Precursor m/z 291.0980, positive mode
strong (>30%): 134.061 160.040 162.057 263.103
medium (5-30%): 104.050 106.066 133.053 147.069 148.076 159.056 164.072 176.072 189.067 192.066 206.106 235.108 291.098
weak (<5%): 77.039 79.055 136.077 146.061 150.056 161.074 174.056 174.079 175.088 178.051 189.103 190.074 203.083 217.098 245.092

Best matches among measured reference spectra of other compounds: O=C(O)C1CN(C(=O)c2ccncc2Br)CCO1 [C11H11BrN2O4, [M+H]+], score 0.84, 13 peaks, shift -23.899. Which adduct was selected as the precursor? [M+H]+. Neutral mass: 290.0903. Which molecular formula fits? C14H14N2O5. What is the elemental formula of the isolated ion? C14H15N2O5+. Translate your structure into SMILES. O1CCN(C(=O)c2cc3nc(C)ccc3o2)CC1C(=O)O. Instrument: Bruker timsTOF Pro 2. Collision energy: 40 eV. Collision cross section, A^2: 166.2.
